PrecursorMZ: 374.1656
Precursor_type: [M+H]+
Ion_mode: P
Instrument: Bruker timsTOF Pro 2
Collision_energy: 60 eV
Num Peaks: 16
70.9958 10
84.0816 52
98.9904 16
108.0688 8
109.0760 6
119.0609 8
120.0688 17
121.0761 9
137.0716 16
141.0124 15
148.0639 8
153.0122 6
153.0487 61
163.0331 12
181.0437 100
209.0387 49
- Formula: C18H23N5O2S
- Translate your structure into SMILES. Cc1cnn(C2CCCN(C(=O)Cc3csc(N4CCCC4=O)n3)C2)c1
